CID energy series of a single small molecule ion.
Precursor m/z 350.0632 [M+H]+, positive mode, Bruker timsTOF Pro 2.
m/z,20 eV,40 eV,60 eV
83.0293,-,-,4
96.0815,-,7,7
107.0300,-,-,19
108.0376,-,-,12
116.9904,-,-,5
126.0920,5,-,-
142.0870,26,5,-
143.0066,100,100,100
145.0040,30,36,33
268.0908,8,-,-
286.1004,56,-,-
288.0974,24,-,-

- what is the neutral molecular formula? C14H17ClFNO4S
- Annotated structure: CC1CN(S(=O)(=O)Cc2c(F)cccc2Cl)CCC1C(=O)O
- Molecule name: 1-[(2-chloro-6-fluorophenyl)methanesulfonyl]-3-methylpiperidine-4-carboxylic acid
